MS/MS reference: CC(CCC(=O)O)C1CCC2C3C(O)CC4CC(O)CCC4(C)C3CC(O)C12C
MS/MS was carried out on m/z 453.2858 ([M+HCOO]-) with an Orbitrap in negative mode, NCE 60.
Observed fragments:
407.279 100 C24H39O5-
343.263 62 C23H35O2-
289.216 39 C19H29O2-
69.034 18 C4H5O-
95.050 17 C6H7O-
325.253 16 C23H33O-
251.201 16 C16H27O2-
363.289 14 C23H39O3-
345.279 11 C23H37O2-
341.247 9 C23H33O2-
353.248 8 C24H33O2-
327.268 8 C23H35O-
44.998 7 CHO2-
233.190 6 C16H25O-
205.159 5 C14H21O-
249.185 5 C16H25O2-
